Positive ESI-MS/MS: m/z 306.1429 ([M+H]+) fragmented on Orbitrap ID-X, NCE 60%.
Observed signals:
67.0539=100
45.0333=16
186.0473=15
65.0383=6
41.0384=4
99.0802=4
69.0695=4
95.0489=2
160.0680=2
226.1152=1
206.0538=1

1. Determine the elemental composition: C13H18F3N3O2
2. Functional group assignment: amide; methoxy; pyrazole; trifluoromethyl
3. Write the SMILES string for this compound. COCC1(C(=O)Nc2c(C)c(C(F)(F)F)nn2C)CCC1
